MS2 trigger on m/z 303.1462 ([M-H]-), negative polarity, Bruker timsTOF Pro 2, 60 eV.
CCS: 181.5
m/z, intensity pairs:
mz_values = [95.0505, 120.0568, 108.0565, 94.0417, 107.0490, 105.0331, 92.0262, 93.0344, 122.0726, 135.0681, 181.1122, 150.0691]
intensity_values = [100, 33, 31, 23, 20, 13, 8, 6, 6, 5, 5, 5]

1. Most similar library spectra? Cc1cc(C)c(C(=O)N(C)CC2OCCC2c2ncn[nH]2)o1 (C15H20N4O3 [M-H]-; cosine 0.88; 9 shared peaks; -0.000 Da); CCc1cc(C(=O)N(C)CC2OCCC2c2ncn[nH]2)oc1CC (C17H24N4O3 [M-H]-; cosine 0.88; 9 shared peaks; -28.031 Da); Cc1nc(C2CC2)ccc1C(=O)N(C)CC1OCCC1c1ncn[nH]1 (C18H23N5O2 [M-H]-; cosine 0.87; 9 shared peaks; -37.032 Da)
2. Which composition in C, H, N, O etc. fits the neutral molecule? C15H20N4O3
3. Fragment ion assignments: 120.0568 C6H6N3-, 108.0565 C5H6N3-, 95.0505 C6H7O-
4. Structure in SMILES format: Cc1cc(C(=O)N(C)CC2OCCC2c2ncn[nH]2)oc1C
5. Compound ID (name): N,4,5-trimethyl-N-{[(2S,3S)-3-(1H-1,2,4-triazol-5-yl)oxolan-2-yl]methyl}furan-2-carboxamide
